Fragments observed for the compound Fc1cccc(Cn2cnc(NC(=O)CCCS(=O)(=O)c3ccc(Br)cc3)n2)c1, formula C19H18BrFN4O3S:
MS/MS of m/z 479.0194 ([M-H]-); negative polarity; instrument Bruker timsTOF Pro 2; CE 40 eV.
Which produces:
M/Z|int|ion
78.9181|303|Br-
135.9964|27|
154.9511|1000|
218.9118|894|C6H4BrO2S-
434.9764|27|
Ion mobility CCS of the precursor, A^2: 203.7
